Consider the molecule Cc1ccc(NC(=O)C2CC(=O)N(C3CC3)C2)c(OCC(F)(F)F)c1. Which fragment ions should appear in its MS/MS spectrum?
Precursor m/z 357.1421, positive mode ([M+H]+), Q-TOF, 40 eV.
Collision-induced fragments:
above 30% of base peak | 70.0652 [C4H8N+], 206.0790 [C9H11F3NO+]
5-30% | 204.0644 [C11H10NO3+], 288.0841 [C13H13F3NO3+], 218.0778, 205.0716 [C9H10F3NO+], 124.0754 [C7H10NO+], 300.0830
CCS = 182.1
